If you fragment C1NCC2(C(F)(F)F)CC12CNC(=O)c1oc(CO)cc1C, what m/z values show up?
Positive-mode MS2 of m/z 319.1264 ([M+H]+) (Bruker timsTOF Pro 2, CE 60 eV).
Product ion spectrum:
139.039 100.0 C7H7O3+ | 94.066 82.5 | 83.050 70.0 C5H7O+ | 164.068 41.5 C7H9F3N+ | 80.050 22.6 C5H6N+ | 97.045 20.5 | 144.063 15.5 | 115.036 14.8 C6H5F2+ | 95.030 14.5 | 104.031 14.4 C4H4F2N+ | 116.032 12.7 | 124.056 12.1 | 77.039 10.1 | 124.037 9.6 C4H5F3N+ | 127.036 8.0 C7H5F2+ | 93.034 6.8 C6H5O+
